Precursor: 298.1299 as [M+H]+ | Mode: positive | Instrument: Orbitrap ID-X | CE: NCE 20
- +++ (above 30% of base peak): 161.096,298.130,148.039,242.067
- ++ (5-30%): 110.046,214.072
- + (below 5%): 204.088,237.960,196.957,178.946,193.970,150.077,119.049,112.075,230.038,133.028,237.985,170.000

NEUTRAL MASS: 297.1226
PRECURSOR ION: C15H16N5O2+
FORMULA: C15H15N5O2
SMILES: o1nc(-c2ncn[nH]2)nc1C1CC(C)(C)Oc2ccccc21
